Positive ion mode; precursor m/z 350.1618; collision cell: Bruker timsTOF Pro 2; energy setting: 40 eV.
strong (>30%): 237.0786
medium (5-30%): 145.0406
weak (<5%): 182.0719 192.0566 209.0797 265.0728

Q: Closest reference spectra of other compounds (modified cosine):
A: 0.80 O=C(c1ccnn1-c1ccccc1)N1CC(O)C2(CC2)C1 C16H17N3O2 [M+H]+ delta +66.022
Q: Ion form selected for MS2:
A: [M+H]+
Q: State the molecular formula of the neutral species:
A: C19H19N5O2
Q: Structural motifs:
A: amide, benzene ring, pyridine, piperidine, pyrazole
Q: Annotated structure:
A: O=C(Nc1ccc(C(=O)N2CCCCC2)nc1)c1cccc2cn[nH]c12
